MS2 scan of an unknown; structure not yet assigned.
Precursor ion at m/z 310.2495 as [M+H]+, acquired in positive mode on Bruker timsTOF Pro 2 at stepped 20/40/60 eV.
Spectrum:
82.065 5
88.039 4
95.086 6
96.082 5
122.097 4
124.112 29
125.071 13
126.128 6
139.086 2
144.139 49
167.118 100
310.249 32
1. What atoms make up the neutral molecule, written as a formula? C17H31N3O2
2. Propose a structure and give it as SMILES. C=CCN1CCC(NC(=O)N(C)CC2CCCCC2O)CC1
